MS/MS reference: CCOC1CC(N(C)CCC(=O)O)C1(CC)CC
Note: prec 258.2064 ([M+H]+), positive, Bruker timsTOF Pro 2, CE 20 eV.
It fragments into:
81.0706 5
85.0656 13
99.0815 3
104.0712 3
109.1019 100
113.0970 6
127.1124 2
155.1438 40
212.1650 17
258.2068 71
CCS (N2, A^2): 160.5
